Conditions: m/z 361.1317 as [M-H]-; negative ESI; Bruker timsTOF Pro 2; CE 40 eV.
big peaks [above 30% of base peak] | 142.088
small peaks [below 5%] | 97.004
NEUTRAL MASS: 362.1390
FORMULA: C17H19FN4O4
FRAGMENTS: 142.088 C7H12NO2-
SMILES: O=C(O)CC1CCCN(C(=O)NCc2nc(-c3cccc(F)c3)no2)C1
